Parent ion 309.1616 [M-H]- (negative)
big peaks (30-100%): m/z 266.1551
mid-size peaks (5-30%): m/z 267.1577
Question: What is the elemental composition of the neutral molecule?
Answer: C19H22N2O2
Question: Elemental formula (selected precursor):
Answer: C19H21N2O2-
Question: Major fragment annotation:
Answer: 266.1551 C18H20NO-
Question: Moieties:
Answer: amide; benzene ring
Question: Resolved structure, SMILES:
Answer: CC(C)Cc1ccc(C(=O)NC(C(N)=O)c2ccccc2)cc1
Question: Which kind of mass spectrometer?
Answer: Bruker timsTOF Pro 2
Question: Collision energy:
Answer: 20 eV
Question: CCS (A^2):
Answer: 186.3
